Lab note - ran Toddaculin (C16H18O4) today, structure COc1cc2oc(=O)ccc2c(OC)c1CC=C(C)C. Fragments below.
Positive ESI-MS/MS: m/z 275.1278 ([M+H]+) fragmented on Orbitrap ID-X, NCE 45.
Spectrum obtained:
[69.0695]=12; [161.0593]=5; [165.0543]=4; [176.0468]=3; [189.0544]=5; [191.0335]=10; [192.0417]=4; [205.0493]=40; [217.0494]=100; [217.0873]=3; [229.0856]=6; [231.0651]=5; [243.1017]=6; [245.0806]=15; [259.0963]=4; [275.1280]=37
